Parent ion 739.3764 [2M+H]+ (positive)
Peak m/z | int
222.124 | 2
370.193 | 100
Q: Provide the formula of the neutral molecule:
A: C21H24FN3O2
Q: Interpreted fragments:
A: 370.193 C21H25FN3O2+
Q: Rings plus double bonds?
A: 11
Q: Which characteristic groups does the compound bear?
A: amide, benzene ring, pyrazole, aryl fluoride
Q: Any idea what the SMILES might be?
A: CC1Cc2c(C(=O)N3CC=C(c4ccccc4F)CC3)nn(C)c2C(C)O1
Q: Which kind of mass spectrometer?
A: Bruker timsTOF Pro 2
Q: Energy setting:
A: 20 eV
Q: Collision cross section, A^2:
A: 272.5
